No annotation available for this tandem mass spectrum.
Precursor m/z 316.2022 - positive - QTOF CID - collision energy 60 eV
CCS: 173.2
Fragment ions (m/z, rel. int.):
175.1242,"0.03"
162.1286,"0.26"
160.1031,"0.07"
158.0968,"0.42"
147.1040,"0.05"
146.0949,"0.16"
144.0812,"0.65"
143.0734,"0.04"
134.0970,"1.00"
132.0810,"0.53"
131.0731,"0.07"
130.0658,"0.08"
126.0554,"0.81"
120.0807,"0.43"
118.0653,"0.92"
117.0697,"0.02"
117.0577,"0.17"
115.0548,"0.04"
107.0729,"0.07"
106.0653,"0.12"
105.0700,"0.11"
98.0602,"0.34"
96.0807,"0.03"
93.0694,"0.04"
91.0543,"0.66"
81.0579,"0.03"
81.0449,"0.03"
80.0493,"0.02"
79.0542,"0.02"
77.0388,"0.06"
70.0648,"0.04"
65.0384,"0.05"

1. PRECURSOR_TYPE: [M+H]+
2. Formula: C18H25N3O2
3. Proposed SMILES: CCC1CN(C)c2ccccc2CN1CCN1C(=O)CCC1=O
4. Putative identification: 1-[2-(3-ethyl-1-methyl-2,3,4,5-tetrahydro-1H-1,4-benzodiazepin-4-yl)ethyl]pyrrolidine-2,5-dione
